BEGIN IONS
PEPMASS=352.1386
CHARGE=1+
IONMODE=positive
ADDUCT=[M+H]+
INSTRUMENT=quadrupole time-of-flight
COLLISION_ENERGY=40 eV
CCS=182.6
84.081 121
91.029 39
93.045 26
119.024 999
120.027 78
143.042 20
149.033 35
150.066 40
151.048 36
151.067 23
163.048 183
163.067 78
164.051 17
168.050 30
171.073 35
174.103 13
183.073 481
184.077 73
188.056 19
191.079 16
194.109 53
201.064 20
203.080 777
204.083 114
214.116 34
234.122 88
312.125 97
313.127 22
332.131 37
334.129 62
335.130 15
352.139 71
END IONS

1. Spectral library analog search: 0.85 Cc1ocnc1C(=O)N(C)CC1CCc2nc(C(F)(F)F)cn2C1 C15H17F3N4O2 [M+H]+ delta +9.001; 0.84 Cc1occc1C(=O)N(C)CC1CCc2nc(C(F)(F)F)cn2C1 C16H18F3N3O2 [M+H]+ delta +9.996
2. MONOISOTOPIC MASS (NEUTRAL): 351.1307
3. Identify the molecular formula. C16H16F3N5O
4. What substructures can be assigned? amide, nitrile, imidazole, trifluoromethyl
5. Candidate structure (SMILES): CN(CC1CCc2nc(C(F)(F)F)cn2C1)C(=O)c1c[nH]c(C#N)c1
